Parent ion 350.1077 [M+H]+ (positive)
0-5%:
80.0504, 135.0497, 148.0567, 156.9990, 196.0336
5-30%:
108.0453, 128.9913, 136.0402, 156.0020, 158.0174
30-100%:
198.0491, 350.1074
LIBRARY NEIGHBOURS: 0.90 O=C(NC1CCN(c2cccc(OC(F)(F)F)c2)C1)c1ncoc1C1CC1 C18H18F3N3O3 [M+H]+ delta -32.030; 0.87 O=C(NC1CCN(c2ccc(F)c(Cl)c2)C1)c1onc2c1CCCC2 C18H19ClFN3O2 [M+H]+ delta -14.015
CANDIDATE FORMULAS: C9H24ClN5O3S2 (-1.4 ppm), C17H17ClFN3O2 (+3.1 ppm), C14H15N5O6 (-5.2 ppm), C14H18ClF6N (-7.9 ppm); 85 CHNOPSFCl formulas within 10 ppm
FORMULA: C17H17ClFN3O2
SMILES: c1(Cl)cc(N2CCC(NC(=O)c3ncoc3C3CC3)C2)ccc1F
INSTRUMENT: Bruker timsTOF Pro 2
COLLISION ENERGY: 20/40/60 eV combined
CCS: 182.3
